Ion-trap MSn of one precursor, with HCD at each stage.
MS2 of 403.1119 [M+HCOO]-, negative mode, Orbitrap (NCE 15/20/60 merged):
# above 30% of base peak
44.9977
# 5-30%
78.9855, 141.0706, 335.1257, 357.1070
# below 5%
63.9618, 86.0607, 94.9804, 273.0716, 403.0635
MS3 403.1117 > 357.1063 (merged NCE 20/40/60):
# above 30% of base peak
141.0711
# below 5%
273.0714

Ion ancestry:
C23H19N2O3S- -(CH2O2)-> C22H17N2OS-
Top-ranked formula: C22H18N2OS. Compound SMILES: c1ccc2c(CC(=O)NCc3cncc(-c4ccsc4)c3)cccc2c1.
